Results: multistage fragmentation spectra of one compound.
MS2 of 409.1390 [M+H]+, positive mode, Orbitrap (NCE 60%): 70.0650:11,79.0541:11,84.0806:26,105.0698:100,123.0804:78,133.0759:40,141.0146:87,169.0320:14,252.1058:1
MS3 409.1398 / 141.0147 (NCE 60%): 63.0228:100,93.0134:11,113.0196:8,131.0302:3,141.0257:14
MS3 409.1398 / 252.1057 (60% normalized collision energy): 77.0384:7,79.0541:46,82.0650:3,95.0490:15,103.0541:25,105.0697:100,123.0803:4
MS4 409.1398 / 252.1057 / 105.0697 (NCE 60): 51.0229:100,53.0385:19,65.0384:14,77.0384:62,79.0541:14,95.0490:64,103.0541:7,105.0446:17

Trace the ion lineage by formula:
C20H23F2N2O3S+, minus C13H20N2O2S gives C7H3F2O+
C20H23F2N2O3S+, minus C7H5F2NO gives C13H18NO2S+, minus C5H9NO2S gives C8H9+
Anyone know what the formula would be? C20H22F2N2O3S. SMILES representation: c1cc(C)c(S(=O)(=O)N2CCCC2CNC(=O)c2c(F)cccc2F)cc1C.
